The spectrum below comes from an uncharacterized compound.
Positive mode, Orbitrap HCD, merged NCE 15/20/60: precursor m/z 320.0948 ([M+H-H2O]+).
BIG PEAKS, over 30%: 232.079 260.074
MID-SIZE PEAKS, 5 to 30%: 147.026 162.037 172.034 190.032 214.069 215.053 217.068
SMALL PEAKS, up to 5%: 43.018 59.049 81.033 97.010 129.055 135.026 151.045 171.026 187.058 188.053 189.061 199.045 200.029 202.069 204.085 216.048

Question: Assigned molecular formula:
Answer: C16H19NO5S
Question: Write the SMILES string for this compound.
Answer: c1(C(O)(CNC(=O)C(C)(C)OC(C)=O)c2ccco2)cccs1
